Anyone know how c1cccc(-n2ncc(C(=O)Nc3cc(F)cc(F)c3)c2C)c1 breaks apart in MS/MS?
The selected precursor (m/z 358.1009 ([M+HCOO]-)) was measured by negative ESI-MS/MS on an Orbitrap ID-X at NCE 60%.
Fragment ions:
  m/z 44.9976 I 4
  m/z 64.0186 I 52 C4H2N-
  m/z 65.9980 I 3
  m/z 92.0499 I 64 C6H6N-
  m/z 116.0500 I 7
  m/z 128.0310 I 69 C6H4F2N-
  m/z 157.0762 I 100 C10H9N2-
  m/z 179.0011 I 5
  m/z 180.0036 I 3
